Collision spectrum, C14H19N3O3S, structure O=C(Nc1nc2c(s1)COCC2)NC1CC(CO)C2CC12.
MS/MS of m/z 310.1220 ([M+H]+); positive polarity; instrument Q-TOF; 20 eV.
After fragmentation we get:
strong (>30%): 128.1075 [C7H14NO+] 183.0231 [C7H7N2O2S+]
medium (5-30%): 93.0701 [C7H9+] 111.0809 [C7H11O+] 157.0440 [C6H9N2OS+] 200.0490 [C7H10N3O2S+] 310.1227 [C14H20N3O3S+]
weak (<5%): 67.0543 [C5H7+] 185.0196 194.1181
CCS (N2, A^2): 176.2
